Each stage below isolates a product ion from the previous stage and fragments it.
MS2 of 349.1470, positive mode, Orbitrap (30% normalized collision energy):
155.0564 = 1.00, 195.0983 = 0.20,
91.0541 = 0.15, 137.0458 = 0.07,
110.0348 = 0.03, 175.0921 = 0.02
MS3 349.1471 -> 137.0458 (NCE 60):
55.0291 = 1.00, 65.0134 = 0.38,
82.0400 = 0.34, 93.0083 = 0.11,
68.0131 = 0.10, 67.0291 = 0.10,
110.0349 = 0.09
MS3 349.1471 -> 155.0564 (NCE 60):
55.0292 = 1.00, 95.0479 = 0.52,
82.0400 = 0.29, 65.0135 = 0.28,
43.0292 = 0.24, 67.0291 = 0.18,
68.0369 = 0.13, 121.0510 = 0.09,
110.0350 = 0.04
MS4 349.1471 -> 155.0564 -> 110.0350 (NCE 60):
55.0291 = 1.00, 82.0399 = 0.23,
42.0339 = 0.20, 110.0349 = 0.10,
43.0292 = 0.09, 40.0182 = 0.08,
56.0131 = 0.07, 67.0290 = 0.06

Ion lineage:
C17H19F2N4O2+ -(C12H14F2O)-> C5H5N4O+
C17H19F2N4O2+ -(C12H12F2)-> C5H7N4O2+ -(CH3NO)-> C4H4N3O+
1. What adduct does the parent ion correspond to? [M+H]+
2. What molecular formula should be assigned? C17H18F2N4O2
3. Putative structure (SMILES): O=C(NO)c1cnc(NC2(c3ccccc3)CCC(F)(F)CC2)nc1
